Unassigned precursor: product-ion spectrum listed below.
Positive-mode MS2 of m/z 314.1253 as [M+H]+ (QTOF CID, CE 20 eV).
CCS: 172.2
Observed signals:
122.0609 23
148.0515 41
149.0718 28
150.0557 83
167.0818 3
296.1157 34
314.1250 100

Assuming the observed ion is [M+H]+, M is 314.1253 - 1.0073 = 313.1180 Da.
Within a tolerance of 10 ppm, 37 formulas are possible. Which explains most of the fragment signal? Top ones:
C15H15N5O3 +1.7 ppm, 100%
C12H16FN5O4 -1.9 ppm, 100%
C13H20N3O4P -3.6 ppm, 100%
C14H20ClN3O3 -4.1 ppm, 100%
Result: C15H15N5O3 (+1.7 ppm, RDBE 11). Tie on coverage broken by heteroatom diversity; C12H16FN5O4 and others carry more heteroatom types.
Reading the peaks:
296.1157 C15H14N5O2+, loss of water (H2O)
150.0557 C8H8NO2+, loss of C7H8N4O
149.0718 C8H9N2O+, loss of C7H7N3O2
148.0515 C7H6N3O+, loss of C8H10N2O2
122.0609 C7H8NO+, loss of C8H8N4O2
Fragment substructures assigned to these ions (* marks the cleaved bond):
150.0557 *C(=O)c1ncccc1OCC
148.0515 *Cc1nc(-c2ccco2)n[nH]1
122.0609 *c1ncccc1OCC
Confirmed: CCOc1cccnc1C(=O)NCc1nc(-c2ccco2)n[nH]1 (C15H15N5O3).
